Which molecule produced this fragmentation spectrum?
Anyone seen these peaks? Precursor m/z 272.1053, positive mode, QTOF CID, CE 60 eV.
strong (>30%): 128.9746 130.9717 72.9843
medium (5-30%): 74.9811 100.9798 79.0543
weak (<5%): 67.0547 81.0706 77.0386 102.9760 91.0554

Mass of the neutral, [M+H]+ basis: 272.1053 - 1.0073 = 271.0980 Da
Taking C13H18ClNO3 from the 25 candidates at 10 ppm (+1.9 ppm error, RDBE 5).
So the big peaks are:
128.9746 C5H2ClO2+, loss of C8H17NO
100.9798 C4H2ClO+, loss of C9H17NO2
81.0706 C6H9+, loss of C7H10ClNO3
79.0543 C6H7+, loss of C7H12ClNO3
72.9843 C3H2Cl+, loss of C10H17NO3
67.0547 C5H7+, loss of C8H12ClNO3
Fragment-to-structure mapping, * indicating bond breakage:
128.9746 *C(=O)c1ccc(Cl)o1
100.9798 *c1ccc(Cl)o1
Assigned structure CC(C)C1OCCC1CNC(=O)c1ccc(Cl)o1; molecular formula C13H18ClNO3.
